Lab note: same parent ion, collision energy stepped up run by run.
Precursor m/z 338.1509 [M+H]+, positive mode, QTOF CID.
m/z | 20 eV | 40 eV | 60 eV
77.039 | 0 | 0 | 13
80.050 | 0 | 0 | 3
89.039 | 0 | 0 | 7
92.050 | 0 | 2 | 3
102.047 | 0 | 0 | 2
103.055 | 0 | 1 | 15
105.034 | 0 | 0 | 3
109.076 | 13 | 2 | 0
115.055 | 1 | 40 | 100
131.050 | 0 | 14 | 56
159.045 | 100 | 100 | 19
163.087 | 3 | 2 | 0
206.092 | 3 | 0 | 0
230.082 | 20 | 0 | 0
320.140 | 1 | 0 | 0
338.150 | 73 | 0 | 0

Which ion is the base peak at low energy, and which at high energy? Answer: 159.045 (C10H7O2+) and 115.055 (C9H7+), respectively.
- Which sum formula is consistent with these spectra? C19H19N3O3
- Molecular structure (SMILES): O=C(CCNC(=O)C1=Cc2ccccc2OC1)NCc1ccncc1
